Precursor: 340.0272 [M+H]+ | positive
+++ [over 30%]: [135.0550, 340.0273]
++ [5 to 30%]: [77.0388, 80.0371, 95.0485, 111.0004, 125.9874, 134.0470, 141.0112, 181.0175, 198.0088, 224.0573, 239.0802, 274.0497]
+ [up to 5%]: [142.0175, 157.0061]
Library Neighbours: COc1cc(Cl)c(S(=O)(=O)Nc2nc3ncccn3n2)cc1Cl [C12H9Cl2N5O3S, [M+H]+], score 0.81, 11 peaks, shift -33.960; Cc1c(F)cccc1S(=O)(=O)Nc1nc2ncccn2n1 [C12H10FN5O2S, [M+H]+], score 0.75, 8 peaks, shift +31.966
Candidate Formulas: C13H5F4N5S (-0.8 ppm), C12H10ClN5O3S (+1.9 ppm), C8H9F4NO9 (-4.2 ppm), C7H14Cl2F2N5O2P (-9.1 ppm); 108 CHNOPSFCl formulas within 10 ppm
Formula: C12H10ClN5O3S
Fragments: 198.0088 C5H4N5O2S+, 134.0470 C5H4N5+, 77.0388 C6H5+
Smiles: COc1ccc(S(=O)(=O)Nc2nc3ncccn3n2)cc1Cl
Instrument: Bruker timsTOF Pro 2
Collision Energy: 20/40/60 eV combined
Ccs: 175.4
